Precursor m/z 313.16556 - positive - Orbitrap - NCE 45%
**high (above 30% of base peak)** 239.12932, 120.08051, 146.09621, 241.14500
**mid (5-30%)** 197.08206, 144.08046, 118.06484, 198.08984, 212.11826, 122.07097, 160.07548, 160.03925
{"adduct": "[M+H]+", "neutral_mass": "312.1586", "formula": "C17H20N4O2", "smiles": "CCOC(=O)c1nccc(N2CCCC(c3ccncc3)C2)n1"}
